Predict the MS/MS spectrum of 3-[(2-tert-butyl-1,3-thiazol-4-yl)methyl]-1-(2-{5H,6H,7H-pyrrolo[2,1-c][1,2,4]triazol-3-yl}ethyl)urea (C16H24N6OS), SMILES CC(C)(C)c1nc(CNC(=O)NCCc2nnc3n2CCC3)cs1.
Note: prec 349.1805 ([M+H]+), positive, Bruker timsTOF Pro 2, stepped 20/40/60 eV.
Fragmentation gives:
108.057:3[C5H6N3+] 123.080:9 136.088:16[C7H10N3+] 153.115:7[C7H13N4+] 154.069:5[C8H12NS+] 171.096:5[C8H15N2S+] 179.094:100[C8H11N4O+] 349.182:10[C16H25N6OS+]
CCS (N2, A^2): 186.6
